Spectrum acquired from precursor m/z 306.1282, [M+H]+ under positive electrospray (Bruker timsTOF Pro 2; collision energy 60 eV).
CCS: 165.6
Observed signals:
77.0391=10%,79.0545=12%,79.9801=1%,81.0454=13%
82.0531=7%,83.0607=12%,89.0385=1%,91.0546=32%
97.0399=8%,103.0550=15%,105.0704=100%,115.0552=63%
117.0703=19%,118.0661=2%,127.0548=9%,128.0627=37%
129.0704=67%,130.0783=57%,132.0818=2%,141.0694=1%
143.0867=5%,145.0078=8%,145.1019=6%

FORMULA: C15H19N3O2S
SMILES: Cc1cccc(C2CCCN2S(=O)(=O)c2ccnn2C)c1
